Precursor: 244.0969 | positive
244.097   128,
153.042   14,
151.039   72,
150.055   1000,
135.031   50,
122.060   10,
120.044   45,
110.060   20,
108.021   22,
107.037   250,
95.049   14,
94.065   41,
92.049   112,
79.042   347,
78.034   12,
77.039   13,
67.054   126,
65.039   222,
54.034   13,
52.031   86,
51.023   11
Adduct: [M+H-H2O]+
Formula: C14H15NO4
Fragments: 151.039 C8H7O3+, 150.055 C8H8NO2+, 107.037 C6H5NO+, 92.049 C6H6N+, 79.042 C5H5N+, 67.054 C5H7+, 65.039 C5H5+, 52.031 C4H4+
Groups: carboxylic acid; amide; methoxy; benzene ring
Smiles: COc1cc(NC(=O)C2CC=CC2)ccc1C(=O)O
Name: 4-(cyclopent-3-ene-1-amido)-2-methoxybenzoic acid
Instrument: Orbitrap ID-X, MSn scans merged into one pseudo-MS2
Collision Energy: stepped or merged NCE 20/30/40/60
